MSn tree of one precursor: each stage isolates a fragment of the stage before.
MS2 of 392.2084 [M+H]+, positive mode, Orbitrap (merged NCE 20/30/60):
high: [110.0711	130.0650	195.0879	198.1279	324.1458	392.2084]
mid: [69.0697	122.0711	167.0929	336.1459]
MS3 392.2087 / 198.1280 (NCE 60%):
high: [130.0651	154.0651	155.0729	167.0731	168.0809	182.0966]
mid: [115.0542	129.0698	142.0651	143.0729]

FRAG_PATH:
C22H26N5O2+, minus C8H10N4O2 gives C14H16N+
{"formula": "C22H25N5O2", "smiles": "C=CC(C)(C)C12CC3C(=O)NC(Cc4cnc[nH]4)C(=O)N3C1Nc1ccccc12", "name": "3,12-Dihydroroquefortine"}
